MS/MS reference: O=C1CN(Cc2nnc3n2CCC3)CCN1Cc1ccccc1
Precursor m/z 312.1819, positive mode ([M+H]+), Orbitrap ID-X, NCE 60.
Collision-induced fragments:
70.065 / 8 | 72.080 / 53 | 84.068 / 7 | 91.054 / 93 | 105.070 / 23 | 110.071 / 6 | 122.071 / 6 | 132.080 / 99 | 146.096 / 14 | 160.099 / 19 | 175.123 / 100 | 203.118 / 9
